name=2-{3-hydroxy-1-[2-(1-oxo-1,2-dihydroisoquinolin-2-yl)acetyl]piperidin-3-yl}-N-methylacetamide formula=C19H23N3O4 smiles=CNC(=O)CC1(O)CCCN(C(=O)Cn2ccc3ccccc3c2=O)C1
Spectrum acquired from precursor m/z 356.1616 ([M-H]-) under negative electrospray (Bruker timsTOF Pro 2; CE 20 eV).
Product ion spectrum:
#|Mass|rel_int
1|144.0447|342
2|144.0515|95
3|283.1104|999
CCS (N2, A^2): 187.7
